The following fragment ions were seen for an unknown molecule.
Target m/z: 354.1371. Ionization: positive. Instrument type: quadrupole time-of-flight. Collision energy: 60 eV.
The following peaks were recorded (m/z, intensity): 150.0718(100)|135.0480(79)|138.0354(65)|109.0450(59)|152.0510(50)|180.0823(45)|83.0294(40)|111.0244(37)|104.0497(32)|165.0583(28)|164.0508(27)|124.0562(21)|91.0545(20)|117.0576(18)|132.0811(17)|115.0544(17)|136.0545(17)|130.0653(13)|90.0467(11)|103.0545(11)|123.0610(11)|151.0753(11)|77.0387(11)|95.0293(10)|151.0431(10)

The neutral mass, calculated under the [M+H]+ assumption, is 354.1371 - 1.0073 = 353.1298 Da.
Elemental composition C18H16FN5O2 (+2.9 ppm, RDBE 13), picked from 70 formulas within 10 ppm.
Diagnostic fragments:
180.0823 C10H11FNO+, loss of C8H6N4O
152.0510 C8H7FNO+, loss of C10H10N4O
150.0718 C9H9FN+, loss of C9H8N4O2
138.0354 C7H5FNO+, loss of C11H12N4O
135.0480 C8H6FN+, loss of C10H11N4O2
109.0450 C7H6F+, loss of C11H11N5O2; fluorobenzyl
83.0294 C5H4F+, loss of C13H13N5O2
Substructures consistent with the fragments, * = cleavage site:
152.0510 *N1CCOc2cc(F)ccc21
Correct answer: CC(C(=O)N1CCOc2cc(F)ccc21)n1nnc(-c2ccccc2)n1 with formula C18H16FN5O2
